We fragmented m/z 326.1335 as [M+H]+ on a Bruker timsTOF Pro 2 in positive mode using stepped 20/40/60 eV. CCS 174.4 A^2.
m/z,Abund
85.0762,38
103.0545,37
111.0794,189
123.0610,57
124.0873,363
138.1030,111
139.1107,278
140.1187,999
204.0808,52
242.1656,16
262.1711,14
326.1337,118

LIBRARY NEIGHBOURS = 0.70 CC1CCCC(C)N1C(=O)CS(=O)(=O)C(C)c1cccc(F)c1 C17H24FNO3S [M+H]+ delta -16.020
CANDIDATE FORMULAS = C15H20FN3O2S (+0.6 ppm), C14H25ClFNO2S (-5.0 ppm), C8H17F2N9OS (+5.4 ppm), C11H20FN3O7 (-7.1 ppm), C13H19F4N3S (+8.1 ppm); 46 CHNOPSFCl formulas within 10 ppm
FORMULA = C15H20FN3O2S
FRAGMENTS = 140.1187 C7H14N3+, 138.1030 C7H12N3+, 124.0873 C6H10N3+, 123.0610 C8H8F+, 103.0545 C8H7+
SMILES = CC(C)c1nnc(CS(=O)(=O)C(C)c2ccc(F)cc2)n1C
